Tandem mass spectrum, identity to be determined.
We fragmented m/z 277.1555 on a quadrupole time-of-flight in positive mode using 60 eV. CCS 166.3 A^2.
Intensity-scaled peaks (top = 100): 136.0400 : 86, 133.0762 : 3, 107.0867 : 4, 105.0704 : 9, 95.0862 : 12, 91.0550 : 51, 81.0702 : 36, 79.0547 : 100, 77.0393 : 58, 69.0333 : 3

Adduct [M+H]+ -> M = 277.1555 - 1.0073 = 276.1482 Da
14 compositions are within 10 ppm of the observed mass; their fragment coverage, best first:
C15H20N2O3 +3.0 ppm, 100%
C8H20N8OS +0.5 ppm, 99%
C13H17FN6 -6.0 ppm, 76%
Fragment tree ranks C15H20N2O3 first (+3.0 ppm, RDBE 7).
Proposed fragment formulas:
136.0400 C7H6NO2+, loss of C8H15NO
105.0704 C8H9+, loss of C7H12N2O3
95.0862 C7H11+, loss of C8H10N2O3
91.0550 C7H7+, loss of C8H14N2O3
81.0702 C6H9+, loss of C9H12N2O3
79.0547 C6H7+, loss of C9H14N2O3
77.0393 C6H5+, loss of C9H16N2O3
Proposed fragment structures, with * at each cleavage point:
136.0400 *C(=O)c1cc(C2CC2)on1
Hence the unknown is O=C(NC1CCOC12CCCC2)c1cc(C2CC2)on1, corresponding to C15H20N2O3.
